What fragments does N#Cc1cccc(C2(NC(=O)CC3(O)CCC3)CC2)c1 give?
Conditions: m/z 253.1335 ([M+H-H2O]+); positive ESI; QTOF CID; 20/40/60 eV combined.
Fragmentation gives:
major (>30%): 115.0553 [C9H7+], 116.0502 [C8H6N+], 140.0500 [C10H6N+], 142.0661 [C10H8N+], 159.0923 [C10H11N2+]
moderate (5-30%): 89.0396, 253.1335 [C16H17N2O+]
minor (<5%): 113.0386 [C9H5+], 114.0340 [C8H4N+], 129.0432, 144.0680 [C9H8N2+]
